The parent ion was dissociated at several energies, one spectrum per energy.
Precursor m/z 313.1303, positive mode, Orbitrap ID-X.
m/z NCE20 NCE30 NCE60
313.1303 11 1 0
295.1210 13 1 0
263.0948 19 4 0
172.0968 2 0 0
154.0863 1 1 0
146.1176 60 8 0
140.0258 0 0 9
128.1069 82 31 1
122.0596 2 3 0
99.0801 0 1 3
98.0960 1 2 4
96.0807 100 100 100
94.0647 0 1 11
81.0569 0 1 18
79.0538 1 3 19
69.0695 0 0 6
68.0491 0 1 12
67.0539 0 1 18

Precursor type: [M+H]+. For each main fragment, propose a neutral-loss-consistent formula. 295.1210 C15H20ClN2O2+, 263.0948 C14H16ClN2O+, 146.1176 C7H16NO2+, 128.1069 C7H14NO+, 96.0807 C6H10N+, 94.0647 C6H8N+, 81.0569 C5H7N+, 79.0538 C6H7+. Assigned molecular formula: C15H21ClN2O3. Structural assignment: COCC1(O)CCN(C(=O)Nc2ccc(Cl)cc2C)CC1.
